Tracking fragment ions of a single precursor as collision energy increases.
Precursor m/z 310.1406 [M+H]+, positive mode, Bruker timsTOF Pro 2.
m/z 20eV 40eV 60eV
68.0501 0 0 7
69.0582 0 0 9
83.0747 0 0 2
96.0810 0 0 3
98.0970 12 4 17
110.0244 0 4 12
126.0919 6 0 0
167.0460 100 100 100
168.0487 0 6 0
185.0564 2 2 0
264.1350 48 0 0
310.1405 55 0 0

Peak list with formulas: 264.1350 C13H18N3O3+; 167.0460 C7H7N2O3+; 110.0244 C5H4NO2+; 98.0970 C6H12N+. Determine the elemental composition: C14H19N3O5. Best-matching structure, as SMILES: CCC1(C(=O)O)CCN(C(=O)c2cn(C)c(=O)n(C)c2=O)C1.
